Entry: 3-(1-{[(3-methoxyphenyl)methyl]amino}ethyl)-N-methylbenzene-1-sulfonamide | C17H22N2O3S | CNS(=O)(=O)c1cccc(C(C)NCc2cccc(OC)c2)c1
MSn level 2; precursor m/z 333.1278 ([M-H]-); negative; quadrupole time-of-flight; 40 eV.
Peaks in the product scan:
93.035 Th, 2 (C6H5O-)
93.997 Th, 100 (CH4NO2S-)
106.042 Th, 24 (C7H6O-)
107.050 Th, 40 (C7H7O-)
118.029 Th, 3 (C7H4NO-)
120.046 Th, 18 (C7H6NO-)
121.066 Th, 4 (C8H9O-)
169.030 Th, 4
169.033 Th, 10 (C8H9O2S-)
184.043 Th, 2 (C8H10NO2S-)
197.041 Th, 5
210.092 Th, 5
226.123 Th, 34 (C15H16NO-)
333.125 Th, 3 (C17H21N2O3S-)
CCS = 178.4
